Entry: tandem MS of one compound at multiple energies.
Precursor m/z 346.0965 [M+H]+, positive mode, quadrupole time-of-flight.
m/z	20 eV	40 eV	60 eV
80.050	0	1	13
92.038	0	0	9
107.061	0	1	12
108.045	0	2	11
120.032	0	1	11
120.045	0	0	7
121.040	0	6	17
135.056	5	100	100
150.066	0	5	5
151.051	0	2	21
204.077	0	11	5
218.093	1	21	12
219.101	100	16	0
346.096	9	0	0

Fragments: 218.093 C11H12N3O2+, 204.077 C10H10N3O2+, 108.045 C6H6NO+, 80.050 C5H6N+
Formula: C17H16ClN3O3
Name: 4-{5-[2-(4-chlorophenoxy)propan-2-yl]-1,2,4-oxadiazol-3-yl}-3-methoxypyridine
Smiles: c1(-c2noc(C(C)(C)Oc3ccc(Cl)cc3)n2)ccncc1OC
